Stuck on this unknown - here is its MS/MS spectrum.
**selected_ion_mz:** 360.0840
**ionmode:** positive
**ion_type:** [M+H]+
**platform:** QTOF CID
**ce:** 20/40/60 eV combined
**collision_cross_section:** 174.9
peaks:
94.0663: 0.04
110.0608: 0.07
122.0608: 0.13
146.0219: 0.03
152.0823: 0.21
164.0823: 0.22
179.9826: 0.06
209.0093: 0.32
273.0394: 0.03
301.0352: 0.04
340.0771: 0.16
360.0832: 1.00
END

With [M+H]+ as the ion type, we get M = 360.0840 - 1.0073 = 359.0767.
117 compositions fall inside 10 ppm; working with C14H13ClF3N5O (+1.8 ppm; RDBE 9).
So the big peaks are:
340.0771 C14H13ClF2N5O+, loss of hydrogen fluoride (FH)
209.0093 C7H5ClF3N2+, loss of C7H9N3O
179.9826 C6H2ClF3N+, loss of C8H12N4O
164.0823 C8H10N3O+, loss of C6H4ClF3N2
152.0823 C7H10N3O+, loss of C7H4ClF3N2
Product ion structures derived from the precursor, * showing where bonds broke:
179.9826 *c1ncc(C(F)(F)F)cc1Cl
Compound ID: 2-amino-6-{1-[3-chloro-5-(trifluoromethyl)pyridin-2-yl]pyrrolidin-3-yl}pyrimidin-4-ol; molecular formula C14H13ClF3N5O; SMILES Nc1nc(O)cc(C2CCN(c3ncc(C(F)(F)F)cc3Cl)C2)n1
Mirror-image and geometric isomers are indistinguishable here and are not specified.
